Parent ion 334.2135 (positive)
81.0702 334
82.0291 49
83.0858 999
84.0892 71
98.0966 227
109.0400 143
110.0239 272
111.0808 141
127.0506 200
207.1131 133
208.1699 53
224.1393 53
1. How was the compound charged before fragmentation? [M+H]+
2. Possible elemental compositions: C18H27N3O3 (+2.9 ppm), C16H29F2N3S (+3.6 ppm), C23H27NO (-9.1 ppm); 18 CHNOPSFCl formulas within 10 ppm
3. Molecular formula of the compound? C18H27N3O3
4. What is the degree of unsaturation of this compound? 7
5. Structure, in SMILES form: CC1CCCC1C(=O)NCC1CCC(NC(=O)Cc2ccon2)C1
6. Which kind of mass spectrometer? Bruker timsTOF Pro 2
7. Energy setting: 40 eV
8. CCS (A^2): 182.8
